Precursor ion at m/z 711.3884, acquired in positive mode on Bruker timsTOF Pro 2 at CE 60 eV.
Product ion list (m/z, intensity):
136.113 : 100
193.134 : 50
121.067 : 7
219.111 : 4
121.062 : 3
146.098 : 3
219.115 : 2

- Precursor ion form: [2M+H]+
- How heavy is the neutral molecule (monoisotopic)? 355.1896
- Deduce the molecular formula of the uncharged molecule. C20H25N3O3
- Moieties: amide, methoxy, urea, benzene ring
- What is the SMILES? COc1cccc(CNC(=O)NCC(=O)Nc2c(C)cc(C)cc2C)c1
